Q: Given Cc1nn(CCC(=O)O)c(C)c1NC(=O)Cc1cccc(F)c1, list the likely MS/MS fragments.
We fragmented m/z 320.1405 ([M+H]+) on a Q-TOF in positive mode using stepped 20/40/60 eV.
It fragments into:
strong (>30%): 320.141 [C16H19FN3O3+] 302.130 [C16H17FN3O2+] 248.120 [C13H15FN3O+] 109.045 [C7H6F+]
medium (5-30%): 260.120 [C14H15FN3O+] 112.087 [C5H10N3+] 95.061 [C5H7N2+]
weak (<5%): 232.101 217.078 [C12H10FN2O+] 138.067 [C6H8N3O+] 124.088 83.061
Ion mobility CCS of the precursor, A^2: 178.2
